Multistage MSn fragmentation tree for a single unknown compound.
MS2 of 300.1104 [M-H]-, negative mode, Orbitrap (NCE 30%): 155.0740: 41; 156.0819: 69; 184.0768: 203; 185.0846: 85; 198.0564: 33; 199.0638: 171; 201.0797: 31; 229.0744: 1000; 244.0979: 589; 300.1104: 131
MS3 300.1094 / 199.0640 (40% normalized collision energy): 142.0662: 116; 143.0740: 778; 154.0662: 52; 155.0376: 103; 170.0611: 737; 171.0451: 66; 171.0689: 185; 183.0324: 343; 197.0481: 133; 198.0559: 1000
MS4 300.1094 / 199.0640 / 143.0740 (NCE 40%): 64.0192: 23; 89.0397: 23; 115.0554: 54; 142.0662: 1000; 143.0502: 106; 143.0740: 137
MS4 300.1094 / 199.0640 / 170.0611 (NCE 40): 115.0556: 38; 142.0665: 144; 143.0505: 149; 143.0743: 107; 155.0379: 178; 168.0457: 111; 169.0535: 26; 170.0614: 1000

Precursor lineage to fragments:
C14H14N5O3-, minus C2H5N4O gives C12H9NO2-, minus C2O2 gives C10H9N-
C14H14N5O3-, minus C2H5N4O gives C12H9NO2-, minus CHO gives C11H8NO-
FORMULA: C14H15N5O3
SMILES: COC(=O)C1=C(C)Nc2nnnn2C1c1cccc(OC)c1
